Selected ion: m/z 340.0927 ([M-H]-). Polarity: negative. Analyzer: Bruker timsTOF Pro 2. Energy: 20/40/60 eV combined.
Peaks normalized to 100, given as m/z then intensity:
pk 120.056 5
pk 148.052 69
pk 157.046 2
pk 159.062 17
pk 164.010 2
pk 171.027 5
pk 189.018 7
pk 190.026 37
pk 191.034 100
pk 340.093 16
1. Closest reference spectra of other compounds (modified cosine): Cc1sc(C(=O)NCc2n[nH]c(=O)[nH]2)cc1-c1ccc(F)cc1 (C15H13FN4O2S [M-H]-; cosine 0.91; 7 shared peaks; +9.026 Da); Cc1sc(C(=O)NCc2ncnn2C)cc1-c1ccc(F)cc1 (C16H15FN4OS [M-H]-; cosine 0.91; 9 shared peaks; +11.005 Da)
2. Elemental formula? C18H16FN3OS
3. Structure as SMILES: n1ccc(CNC(=O)c2cc(-c3ccc(F)cc3)c(C)s2)nc1C
4. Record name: 4-(4-fluorophenyl)-5-methyl-N-[(2-methylpyrimidin-4-yl)methyl]thiophene-2-carboxamide
